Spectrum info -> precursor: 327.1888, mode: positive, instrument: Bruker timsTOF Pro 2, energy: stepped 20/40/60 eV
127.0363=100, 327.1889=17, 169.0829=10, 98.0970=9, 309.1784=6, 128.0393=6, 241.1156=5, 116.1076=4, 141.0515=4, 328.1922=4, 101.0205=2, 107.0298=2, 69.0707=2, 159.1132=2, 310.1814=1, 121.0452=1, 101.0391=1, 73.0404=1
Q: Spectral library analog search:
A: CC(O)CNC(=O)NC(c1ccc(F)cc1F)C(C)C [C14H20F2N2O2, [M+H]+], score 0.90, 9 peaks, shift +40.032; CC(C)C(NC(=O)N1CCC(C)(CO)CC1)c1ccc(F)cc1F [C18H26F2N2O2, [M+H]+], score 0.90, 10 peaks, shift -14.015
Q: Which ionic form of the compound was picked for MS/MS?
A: [M+H]+
Q: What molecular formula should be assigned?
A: C17H24F2N2O2
Q: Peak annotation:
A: 169.0829 C10H11F2+, 127.0363 C7H5F2+, 98.0970 C6H12N+
Q: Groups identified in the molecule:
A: alcohol; urea; benzene ring; aryl fluoride
Q: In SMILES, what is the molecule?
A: CC(C)C(NC(=O)N1CC(C(C)(C)O)C1)c1ccc(F)cc1F
